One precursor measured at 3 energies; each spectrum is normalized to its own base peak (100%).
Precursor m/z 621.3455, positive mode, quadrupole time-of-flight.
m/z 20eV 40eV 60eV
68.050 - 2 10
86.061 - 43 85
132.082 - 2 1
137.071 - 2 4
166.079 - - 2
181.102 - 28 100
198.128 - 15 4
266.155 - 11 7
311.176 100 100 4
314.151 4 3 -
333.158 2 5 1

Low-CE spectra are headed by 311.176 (C19H23N2O2+); high-CE spectra are headed by 181.102 (C14H13+).
- Precursor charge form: [2M+H]+
- Major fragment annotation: 311.176 C19H23N2O2+, 266.155 C18H20NO+, 198.128 C14H16N+, 181.102 C14H13+, 86.061 C4H8NO+, 68.050 C4H6N+
- Formula: C19H22N2O2
- Suggested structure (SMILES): Cc1cccc(-c2cccc(CNC(=O)C3CC(O)CN3)c2)c1
